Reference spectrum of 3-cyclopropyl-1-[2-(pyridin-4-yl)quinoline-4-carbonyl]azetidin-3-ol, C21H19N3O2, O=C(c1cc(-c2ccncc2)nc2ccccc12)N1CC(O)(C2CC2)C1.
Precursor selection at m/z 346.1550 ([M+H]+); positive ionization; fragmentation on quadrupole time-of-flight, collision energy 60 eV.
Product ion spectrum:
moderate: 179.0730 262.0974. major: 205.0767 206.0843.
CCS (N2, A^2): 194.6
